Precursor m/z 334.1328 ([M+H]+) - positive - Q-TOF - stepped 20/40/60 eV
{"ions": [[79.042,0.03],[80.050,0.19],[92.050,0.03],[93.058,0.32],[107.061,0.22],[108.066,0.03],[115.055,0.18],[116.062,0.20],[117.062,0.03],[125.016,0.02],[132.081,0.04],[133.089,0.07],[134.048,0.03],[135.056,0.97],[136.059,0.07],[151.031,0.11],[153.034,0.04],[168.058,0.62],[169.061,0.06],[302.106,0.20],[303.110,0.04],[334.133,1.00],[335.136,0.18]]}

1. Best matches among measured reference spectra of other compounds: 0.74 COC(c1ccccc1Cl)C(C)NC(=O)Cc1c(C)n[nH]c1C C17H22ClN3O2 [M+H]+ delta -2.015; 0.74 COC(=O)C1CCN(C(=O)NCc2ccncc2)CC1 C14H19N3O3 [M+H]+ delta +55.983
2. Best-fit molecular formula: C17H20ClN3O2
3. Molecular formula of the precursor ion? C17H21ClN3O2+
4. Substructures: methoxy, urea, benzene ring, pyridine, aryl chloride
5. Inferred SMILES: COC(c1ccc(Cl)cc1)C(C)NC(=O)NCc1ccncc1
